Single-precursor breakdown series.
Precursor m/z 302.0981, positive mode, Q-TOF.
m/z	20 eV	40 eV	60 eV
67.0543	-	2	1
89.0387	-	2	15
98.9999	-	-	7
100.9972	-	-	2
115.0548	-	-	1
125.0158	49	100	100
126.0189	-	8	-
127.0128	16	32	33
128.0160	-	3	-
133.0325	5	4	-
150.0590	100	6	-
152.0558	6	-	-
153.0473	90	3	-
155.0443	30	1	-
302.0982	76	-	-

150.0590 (C5H12NO2S+) dominates at low energy and 125.0158 (C7H6Cl+) at high energy.
Adduct	[M+H]+
Fragments	153.0473 C9H10Cl+; 150.0590 C5H12NO2S+; 125.0158 C7H6Cl+; 89.0387 C7H5+
Formula	C14H20ClNO2S
Name	2-({[1-(4-chlorophenyl)propan-2-yl]amino}methyl)-1lambda6-thiolane-1,1-dione
Smiles	CC(Cc1ccc(Cl)cc1)NCC1CCCS1(=O)=O
